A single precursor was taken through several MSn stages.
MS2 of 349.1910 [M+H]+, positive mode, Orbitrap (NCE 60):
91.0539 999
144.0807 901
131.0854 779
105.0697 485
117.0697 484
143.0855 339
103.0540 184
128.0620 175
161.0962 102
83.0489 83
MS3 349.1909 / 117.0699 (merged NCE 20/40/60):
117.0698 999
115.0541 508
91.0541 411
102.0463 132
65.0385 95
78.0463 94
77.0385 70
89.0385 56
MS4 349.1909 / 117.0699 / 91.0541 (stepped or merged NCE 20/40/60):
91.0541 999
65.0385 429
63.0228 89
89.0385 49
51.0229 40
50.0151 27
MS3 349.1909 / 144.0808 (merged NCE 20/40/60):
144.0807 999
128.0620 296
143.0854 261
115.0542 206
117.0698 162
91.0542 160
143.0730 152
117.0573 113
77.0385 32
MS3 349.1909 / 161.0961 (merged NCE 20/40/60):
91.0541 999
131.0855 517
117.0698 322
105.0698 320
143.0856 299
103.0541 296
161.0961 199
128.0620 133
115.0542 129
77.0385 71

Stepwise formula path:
C22H25N2O2+, minus C13H16N2O2 gives C9H9+, minus C2H2 gives C7H7+
C22H25N2O2+, minus C12H15NO2 gives C10H10N+
C22H25N2O2+, minus C11H12N2O gives C11H13O+
Q: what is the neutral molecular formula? C22H24N2O2. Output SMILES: O=C(NCCc1c[nH]c2ccccc12)C1(c2ccccc2)CCOCC1.
